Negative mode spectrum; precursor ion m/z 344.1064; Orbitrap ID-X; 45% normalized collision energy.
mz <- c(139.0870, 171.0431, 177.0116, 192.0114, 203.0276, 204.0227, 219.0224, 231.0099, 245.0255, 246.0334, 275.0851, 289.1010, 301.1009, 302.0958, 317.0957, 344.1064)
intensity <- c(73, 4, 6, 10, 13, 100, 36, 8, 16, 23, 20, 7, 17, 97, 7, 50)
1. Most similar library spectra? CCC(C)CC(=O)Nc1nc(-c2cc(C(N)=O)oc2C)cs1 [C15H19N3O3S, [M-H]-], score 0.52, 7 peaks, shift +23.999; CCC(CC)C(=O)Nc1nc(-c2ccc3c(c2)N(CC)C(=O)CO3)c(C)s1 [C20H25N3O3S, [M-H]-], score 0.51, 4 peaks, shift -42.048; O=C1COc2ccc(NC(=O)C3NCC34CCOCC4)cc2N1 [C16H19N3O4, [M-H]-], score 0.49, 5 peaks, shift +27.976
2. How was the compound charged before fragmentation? [M-H]-
3. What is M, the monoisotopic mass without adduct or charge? 345.1147
4. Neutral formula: C17H19N3O3S
5. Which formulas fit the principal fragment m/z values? 302.0958 C15H16N3O2S-, 275.0851 C14H15N2O2S-, 246.0334 C11H8N3O2S-, 219.0224 C10H7N2O2S-, 204.0227 C9H6N3OS-
6. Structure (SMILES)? C(C)C(CC)C(=O)Nc1nc(-c2ccc3c(c2)NC(=O)CO3)cs1
